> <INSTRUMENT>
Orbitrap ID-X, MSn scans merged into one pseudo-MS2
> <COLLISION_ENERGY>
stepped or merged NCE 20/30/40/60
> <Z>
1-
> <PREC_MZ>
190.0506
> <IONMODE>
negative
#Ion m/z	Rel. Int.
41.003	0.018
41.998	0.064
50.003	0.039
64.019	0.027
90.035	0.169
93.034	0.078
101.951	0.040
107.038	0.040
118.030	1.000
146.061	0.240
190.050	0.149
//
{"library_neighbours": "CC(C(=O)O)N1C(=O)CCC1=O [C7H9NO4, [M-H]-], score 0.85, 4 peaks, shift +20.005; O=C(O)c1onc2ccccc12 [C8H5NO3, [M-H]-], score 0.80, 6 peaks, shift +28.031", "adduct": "[M-H]-", "neutral_mass": "191.0582", "candidate_formulas": "C8H11F2NS (-0.8 ppm), C10H9NO3 (-1.9 ppm), C5H10ClN5O (+2.6 ppm), C5H9F4NO2 (+4.9 ppm)", "formula": "C10H9NO3", "precursor_ion": "C10H8NO3-", "fragments": "146.061 C9H8NO-, 118.030 C7H4NO-, 90.035 C6H4N-", "rdbe": "7", "name": "3-(1,3-benzoxazol-2-yl)propanoic acid", "smiles": "O=C(O)CCc1nc2ccccc2o1"}
